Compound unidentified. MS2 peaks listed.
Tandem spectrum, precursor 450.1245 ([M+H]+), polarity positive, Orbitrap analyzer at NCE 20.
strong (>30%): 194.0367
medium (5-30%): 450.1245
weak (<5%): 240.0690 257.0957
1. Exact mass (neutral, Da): 449.1176
2. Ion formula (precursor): C21H25ClN3O4S+
3. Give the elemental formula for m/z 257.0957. C11H17N2O3S+
4. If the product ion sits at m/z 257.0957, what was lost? C10H8ClNO
5. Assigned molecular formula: C21H24ClN3O4S
6. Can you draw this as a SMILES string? CCN(CC)S(=O)(=O)c1ccc(C(=O)NC2CC(=O)N(c3ccc(Cl)cc3)C2)cc1
